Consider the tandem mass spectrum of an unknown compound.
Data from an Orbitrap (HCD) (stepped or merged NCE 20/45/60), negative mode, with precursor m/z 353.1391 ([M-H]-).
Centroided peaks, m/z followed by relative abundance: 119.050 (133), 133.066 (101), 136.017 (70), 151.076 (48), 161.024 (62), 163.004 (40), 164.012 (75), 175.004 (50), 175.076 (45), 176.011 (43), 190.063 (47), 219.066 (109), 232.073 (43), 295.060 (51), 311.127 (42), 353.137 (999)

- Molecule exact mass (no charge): 354.1467
- Calculated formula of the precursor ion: C21H21O5-
- Annotate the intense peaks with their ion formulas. 219.066 C12H11O4-; 133.066 C9H9O-; 119.050 C8H7O-
- Looking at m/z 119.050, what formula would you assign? C8H7O-
- What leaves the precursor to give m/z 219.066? C9H10O
- Which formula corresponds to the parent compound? C21H22O5
- double_bond_equivalents: 11
- Compound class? Phenylpropanoids and polyketides > Flavonoids > Flavans
- Structural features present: ketone; phenol; methoxy; benzene ring; prenyl
- Propose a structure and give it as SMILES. CC(C)=CCc1c(O)cc2c(c1O)C(=O)CC(c1ccc(OC)cc1)O2
